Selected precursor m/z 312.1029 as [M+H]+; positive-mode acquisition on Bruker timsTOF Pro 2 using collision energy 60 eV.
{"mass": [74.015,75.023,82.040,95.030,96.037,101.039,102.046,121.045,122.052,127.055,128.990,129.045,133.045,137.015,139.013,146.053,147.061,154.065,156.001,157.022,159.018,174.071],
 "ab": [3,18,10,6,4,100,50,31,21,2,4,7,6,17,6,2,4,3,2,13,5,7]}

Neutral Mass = 311.0949
Precursor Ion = C13H16ClFN5O+
Formula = C13H15ClFN5O
Smiles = CNC(=O)NCc1cn(C(C)c2cccc(Cl)c2F)nn1
